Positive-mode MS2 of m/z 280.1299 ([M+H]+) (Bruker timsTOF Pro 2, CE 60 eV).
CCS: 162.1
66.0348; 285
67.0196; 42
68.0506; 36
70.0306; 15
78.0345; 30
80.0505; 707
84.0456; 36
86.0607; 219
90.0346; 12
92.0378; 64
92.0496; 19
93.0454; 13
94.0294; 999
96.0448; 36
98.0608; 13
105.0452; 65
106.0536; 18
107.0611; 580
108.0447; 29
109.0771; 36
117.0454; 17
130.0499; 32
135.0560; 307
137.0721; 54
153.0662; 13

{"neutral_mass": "279.1219", "formula": "C13H17N3O4", "fragments": "135.0560 C7H7N2O+, 107.0611 C6H7N2+, 105.0452 C6H5N2+, 94.0294 C5H4NO+, 92.0378 C5H4N2+, 86.0607 C4H8NO+, 80.0505 C5H6N+, 66.0348 C4H4N+", "groups": "carboxylic acid; amide; morpholine; pyrimidine", "name": "2-[4-(2,4-dimethylpyrimidine-5-carbonyl)morpholin-3-yl]acetic acid", "smiles": "Cc1ncc(C(=O)N2CCOCC2CC(=O)O)c(C)n1"}
